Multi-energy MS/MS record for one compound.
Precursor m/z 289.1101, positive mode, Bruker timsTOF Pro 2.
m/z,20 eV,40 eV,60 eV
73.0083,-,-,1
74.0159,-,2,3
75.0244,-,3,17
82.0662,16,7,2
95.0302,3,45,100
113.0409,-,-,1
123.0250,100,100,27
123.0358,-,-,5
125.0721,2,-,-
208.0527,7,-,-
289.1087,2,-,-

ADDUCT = [M+H]+
FORMULA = C14H13FN4O2
SMILES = CCC(CC#N)NC(=O)c1noc(-c2ccc(F)cc2)n1
